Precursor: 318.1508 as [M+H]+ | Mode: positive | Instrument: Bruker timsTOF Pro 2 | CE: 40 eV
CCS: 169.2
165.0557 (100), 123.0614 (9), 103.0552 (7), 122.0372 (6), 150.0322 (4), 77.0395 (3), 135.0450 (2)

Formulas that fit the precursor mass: C9H23N3O9 (+0.3 ppm), C13H23F4NOS (-0.4 ppm), C18H20FNO3 (+2.5 ppm), C10H25ClFN5OS (-5.4 ppm), C12H21FN5O2P (+5.8 ppm); 37 CHNOPSFCl formulas within 10 ppm. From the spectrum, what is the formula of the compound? C18H20FNO3. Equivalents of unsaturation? 9. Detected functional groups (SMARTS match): amide; methoxy; benzene ring; aryl fluoride. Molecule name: N-[2-(2-fluorophenyl)ethyl]-2,4-dimethoxy-N-methylbenzamide. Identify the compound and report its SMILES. COc1ccc(C(=O)N(C)CCc2ccccc2F)c(OC)c1.
